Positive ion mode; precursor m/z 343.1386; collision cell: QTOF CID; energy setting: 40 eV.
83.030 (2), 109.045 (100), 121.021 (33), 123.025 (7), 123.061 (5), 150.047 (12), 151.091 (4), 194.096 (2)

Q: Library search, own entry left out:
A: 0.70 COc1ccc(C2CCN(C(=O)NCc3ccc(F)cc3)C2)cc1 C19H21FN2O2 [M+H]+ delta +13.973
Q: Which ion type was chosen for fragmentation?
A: [M+H]+
Q: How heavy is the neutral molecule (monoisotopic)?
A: 342.1304
Q: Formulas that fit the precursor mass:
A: C12H27ClN4OS2 (-0.5 ppm), C15H17F3N4O2 (+2.8 ppm), C18H16F2N4O (+6.2 ppm), C14H21F3O6 (+6.7 ppm); 67 CHNOPSFCl formulas within 10 ppm
Q: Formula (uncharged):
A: C15H17F3N4O2
Q: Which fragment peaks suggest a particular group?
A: 109.045 = fluorobenzyl
Q: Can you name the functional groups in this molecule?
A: urea; benzene ring; aryl fluoride
Q: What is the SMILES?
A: O=C(NCc1nc(C(F)F)no1)NCC(C)(C)c1ccc(F)cc1
